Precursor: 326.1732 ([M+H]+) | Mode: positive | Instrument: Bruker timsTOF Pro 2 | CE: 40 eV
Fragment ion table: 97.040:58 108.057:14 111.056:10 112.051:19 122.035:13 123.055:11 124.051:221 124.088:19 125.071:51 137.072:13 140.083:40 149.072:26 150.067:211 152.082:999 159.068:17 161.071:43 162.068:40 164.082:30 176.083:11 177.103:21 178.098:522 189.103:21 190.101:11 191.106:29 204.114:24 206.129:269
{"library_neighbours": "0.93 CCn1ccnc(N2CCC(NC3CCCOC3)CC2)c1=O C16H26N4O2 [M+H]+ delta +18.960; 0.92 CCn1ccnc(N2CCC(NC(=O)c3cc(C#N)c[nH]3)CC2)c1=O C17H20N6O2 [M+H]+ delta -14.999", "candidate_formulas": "C16H19N7O (+2.5 ppm), C13H23N7OS (-7.9 ppm), C17H24FNO4 (-9.3 ppm); 33 CHNOPSFCl formulas within 10 ppm", "formula": "C16H19N7O", "precursor_ion": "C16H20N7O+", "groups": "nitrile; piperidine", "smiles": "CCn1ccnc(N2CCC(Nc3cnc(C#N)cn3)CC2)c1=O", "name": "5-{[1-(4-ethyl-3-oxo-3,4-dihydropyrazin-2-yl)piperidin-4-yl]amino}pyrazine-2-carbonitrile"}
